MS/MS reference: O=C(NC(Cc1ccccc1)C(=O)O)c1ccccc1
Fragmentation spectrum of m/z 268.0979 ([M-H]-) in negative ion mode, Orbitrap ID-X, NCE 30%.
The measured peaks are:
FAINT: 102.0343 92.0500. MODERATE: 147.0444 133.0526 132.0448 41.9980. INTENSE: 268.0969 224.1072 120.0448 91.0547.
